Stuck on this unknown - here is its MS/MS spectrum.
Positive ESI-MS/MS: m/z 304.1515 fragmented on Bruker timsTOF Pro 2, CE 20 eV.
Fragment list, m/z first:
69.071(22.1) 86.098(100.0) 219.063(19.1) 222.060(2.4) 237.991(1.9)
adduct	[M+H]+
formula	C13H17N7O2
smiles	CC(C)(C)C(NCc1ccon1)c1nc(-c2nnc[nH]2)no1
